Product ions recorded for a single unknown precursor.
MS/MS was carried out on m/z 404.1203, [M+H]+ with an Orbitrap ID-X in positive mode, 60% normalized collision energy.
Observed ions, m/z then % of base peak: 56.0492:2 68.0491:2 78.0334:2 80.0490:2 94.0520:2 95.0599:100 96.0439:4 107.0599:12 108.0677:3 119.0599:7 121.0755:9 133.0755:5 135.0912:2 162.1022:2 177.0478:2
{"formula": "C18H21N5O2S2", "name": "1-{[4-(1-ETHYL-1H-PYRAZOL-5-YL)THIOPHEN-2-YL]SULFONYL}-4-(PYRIDIN-2-YL)PIPERAZINE", "smiles": "c1cccnc1N1CCN(S(=O)(=O)c2cc(-c3ccnn3CC)cs2)CC1"}
